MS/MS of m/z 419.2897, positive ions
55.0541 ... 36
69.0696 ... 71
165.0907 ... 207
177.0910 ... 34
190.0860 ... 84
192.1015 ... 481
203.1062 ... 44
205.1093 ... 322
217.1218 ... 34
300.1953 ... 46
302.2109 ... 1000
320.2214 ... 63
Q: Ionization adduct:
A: [M+H]+
Q: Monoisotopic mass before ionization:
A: 418.2832
Q: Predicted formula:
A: C24H38N2O4
Q: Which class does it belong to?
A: Organic acids and derivatives / Carboxylic acids and derivatives
Q: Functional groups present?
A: ester; methoxy; primary amine; tertiary amine; benzene ring; piperidine
Q: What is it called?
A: Valbenazine
Q: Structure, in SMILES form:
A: COc1cc2c(cc1OC)C1CC(OC(=O)C(N)C(C)C)C(CC(C)C)CN1CC2
Q: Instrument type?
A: Orbitrap ID-X
Q: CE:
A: NCE 45
